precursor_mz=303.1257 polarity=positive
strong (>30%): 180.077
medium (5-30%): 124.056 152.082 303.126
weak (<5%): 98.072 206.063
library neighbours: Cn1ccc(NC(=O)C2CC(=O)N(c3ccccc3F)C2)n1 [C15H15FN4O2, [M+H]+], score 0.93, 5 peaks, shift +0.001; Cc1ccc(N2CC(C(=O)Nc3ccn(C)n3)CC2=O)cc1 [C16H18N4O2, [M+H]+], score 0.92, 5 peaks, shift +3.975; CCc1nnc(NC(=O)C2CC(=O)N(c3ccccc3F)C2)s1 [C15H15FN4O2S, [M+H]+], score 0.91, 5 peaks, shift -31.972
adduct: [M+H]+
neutral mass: 302.1179
candidate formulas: C15H15FN4O2 (+1.7 ppm), C14H20ClFN2O2 (-4.3 ppm), C14H19FO6 (+6.1 ppm), C11H24Cl2N2O3 (+6.7 ppm), C17H18O5 (+9.9 ppm); 43 CHNOPSFCl formulas within 10 ppm
formula: C15H15FN4O2
fragments: 180.077 C8H10N3O2+, 152.082 C7H10N3O+, 124.056 C7H7FN+, 98.072 C4H8N3+
name: 1-(4-fluorophenyl)-N-(3-methyl-1H-pyrazol-5-yl)-5-oxopyrrolidine-3-carboxamide
smiles: c1cc(F)ccc1N1CC(C(=O)Nc2cc(C)n[nH]2)CC1=O
instrument: Bruker timsTOF Pro 2
collision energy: 20 eV
ccs: 174.6
